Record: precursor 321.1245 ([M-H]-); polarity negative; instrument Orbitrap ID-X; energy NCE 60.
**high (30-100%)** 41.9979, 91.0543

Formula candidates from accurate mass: C19H18N2O3 (+0.1 ppm), C12H18N8OS (-2.0 ppm), C15H22F3O2P (+2.6 ppm), C14H27ClN2S2 (+4.2 ppm); 24 CHNOPSFCl formulas within 5 ppm. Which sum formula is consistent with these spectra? C19H18N2O3. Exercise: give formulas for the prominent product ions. 41.9979 CNO-. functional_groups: carboxylic acid; amide; benzene ring; indole. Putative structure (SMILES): Cn1ccc2cc(C(=O)NC(Cc3ccccc3)C(=O)O)ccc21. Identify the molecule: EiM08-36796.
